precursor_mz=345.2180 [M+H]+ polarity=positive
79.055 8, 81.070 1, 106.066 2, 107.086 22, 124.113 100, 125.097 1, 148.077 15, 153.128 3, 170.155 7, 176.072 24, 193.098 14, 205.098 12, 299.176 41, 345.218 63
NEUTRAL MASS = 344.2100
CANDIDATE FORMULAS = C20H28N2O3 (+2.1 ppm), C10H26F2N8O3 (+3.3 ppm), C18H25FN6 (-5.1 ppm), C20H31ClF2 (+7.2 ppm); 27 CHNOPSFCl formulas within 10 ppm
FORMULA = C20H28N2O3
NEUTRAL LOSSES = C2H6O (ethanol) to 299.176
SMILES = CCOC1CC(NC(=O)Cc2ccc(NC(C)=O)cc2)C12CCCC2
INSTRUMENT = Bruker timsTOF Pro 2
COLLISION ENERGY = 20 eV
CCS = 189.6
